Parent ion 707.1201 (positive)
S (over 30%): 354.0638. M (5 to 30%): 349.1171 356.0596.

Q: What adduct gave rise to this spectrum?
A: [2M+H]+
Q: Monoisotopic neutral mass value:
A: 353.0556
Q: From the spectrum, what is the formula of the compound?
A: C16H16FNO3S2
Q: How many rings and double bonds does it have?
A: 9
Q: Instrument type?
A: Bruker timsTOF Pro 2
Q: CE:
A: 20 eV
Q: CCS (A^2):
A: 242.9
